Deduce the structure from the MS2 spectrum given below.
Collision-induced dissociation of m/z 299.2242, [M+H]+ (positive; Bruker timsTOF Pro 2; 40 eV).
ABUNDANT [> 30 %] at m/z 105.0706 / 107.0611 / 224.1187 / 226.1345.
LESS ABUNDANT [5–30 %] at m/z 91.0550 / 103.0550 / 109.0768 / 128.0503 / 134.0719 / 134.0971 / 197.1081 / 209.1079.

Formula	C18H26N4
Smiles	Cc1cc(C)nc(NCc2ccccc2CN(C)C(C)C)n1
